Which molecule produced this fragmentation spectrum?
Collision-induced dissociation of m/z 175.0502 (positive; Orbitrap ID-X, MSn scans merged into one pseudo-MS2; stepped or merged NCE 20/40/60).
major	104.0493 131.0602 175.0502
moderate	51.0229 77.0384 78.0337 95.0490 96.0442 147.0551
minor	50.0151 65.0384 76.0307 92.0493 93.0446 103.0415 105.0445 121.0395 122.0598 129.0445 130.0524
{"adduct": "[M+H]+", "neutral_mass": "174.0429", "fragments": "147.0551 C8H7N2O+, 131.0602 C8H7N2+, 130.0524 C8H6N2+", "formula": "C9H6N2O2", "smiles": "O=C(O)c1ccnc2ncccc12", "name": "1,8-naphthyridine-4-carboxylic acid"}
